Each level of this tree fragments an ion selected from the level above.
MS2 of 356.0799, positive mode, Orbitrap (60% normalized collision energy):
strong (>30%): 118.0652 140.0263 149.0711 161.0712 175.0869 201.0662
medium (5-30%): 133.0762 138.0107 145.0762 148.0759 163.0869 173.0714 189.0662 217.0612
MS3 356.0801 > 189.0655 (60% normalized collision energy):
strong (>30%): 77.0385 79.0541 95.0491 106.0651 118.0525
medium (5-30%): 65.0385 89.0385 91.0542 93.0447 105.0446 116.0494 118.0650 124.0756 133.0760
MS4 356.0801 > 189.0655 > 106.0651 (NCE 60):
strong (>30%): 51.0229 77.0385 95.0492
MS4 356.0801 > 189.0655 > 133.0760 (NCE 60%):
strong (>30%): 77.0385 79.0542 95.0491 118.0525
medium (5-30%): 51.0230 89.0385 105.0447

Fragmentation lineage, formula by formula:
C18H15ClN3O3+ -(C8H6ClNO)-> C10H9N2O2+ -(C3HNO2)-> C7H8N+
C18H15ClN3O3+ -(C8H6ClNO)-> C10H9N2O2+ -(C2O2)-> C8H9N2+
- What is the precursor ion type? [M+H]+
- Provide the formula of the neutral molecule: C18H14ClN3O3
- In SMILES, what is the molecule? Cc1cc(C)c2c3c(oc2n1)C(=O)N(c1cccc(Cl)c1)CC(=O)N3
- What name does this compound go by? 4-(3-chlorophenyl)-8,10-dimethyl-3,4-dihydro-1H-pyrido[3',2':4,5]furo[3,2-e][1,4]diazepine-2,5-dione
